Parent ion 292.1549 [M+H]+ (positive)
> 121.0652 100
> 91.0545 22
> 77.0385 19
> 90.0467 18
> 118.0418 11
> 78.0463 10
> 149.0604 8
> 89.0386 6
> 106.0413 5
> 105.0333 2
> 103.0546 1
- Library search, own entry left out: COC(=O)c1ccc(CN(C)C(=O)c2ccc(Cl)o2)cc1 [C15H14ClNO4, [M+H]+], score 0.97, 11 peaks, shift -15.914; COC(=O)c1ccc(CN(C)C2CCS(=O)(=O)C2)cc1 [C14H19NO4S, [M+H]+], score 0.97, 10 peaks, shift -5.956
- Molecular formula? C16H21NO4
- Peak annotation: 121.0652 C8H9O+; 91.0545 C7H7+; 77.0385 C6H5+
- Determine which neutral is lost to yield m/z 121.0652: C8H13NO3
- Rings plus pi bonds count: 7
- Output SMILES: COC(=O)c1ccc(CN(C)C(=O)C2CCOCC2)cc1
- MS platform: Bruker timsTOF Pro 2
- Collision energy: 60 eV
- Collision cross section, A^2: 171.7
